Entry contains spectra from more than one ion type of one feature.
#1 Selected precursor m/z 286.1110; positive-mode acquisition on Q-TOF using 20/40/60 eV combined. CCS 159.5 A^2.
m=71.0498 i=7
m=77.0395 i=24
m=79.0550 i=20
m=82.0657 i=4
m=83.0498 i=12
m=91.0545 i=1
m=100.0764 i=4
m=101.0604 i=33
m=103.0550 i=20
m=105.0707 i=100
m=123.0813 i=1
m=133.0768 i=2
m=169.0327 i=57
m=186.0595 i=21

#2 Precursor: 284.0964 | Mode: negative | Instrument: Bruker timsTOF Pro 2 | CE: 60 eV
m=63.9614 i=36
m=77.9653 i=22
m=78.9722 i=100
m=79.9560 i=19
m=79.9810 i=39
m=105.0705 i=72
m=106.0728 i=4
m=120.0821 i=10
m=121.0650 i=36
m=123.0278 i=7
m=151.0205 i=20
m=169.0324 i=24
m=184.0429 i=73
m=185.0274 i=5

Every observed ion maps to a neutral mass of 285.1037 from 286.1110 as [M+H]+, 285.1037 from 284.0964 as [M-H]-.
Formula	C13H19NO4S
Fragments	from the [M-H]- precursor, 184.0429 C8H10NO2S-; 105.0705 C8H9-; 79.9810 H2NO2S-; 78.9722 HNO2S-; 63.9614 O2S-
Smiles	Cc1ccc(S(=O)(=O)NC2(CO)CCOC2)c(C)c1
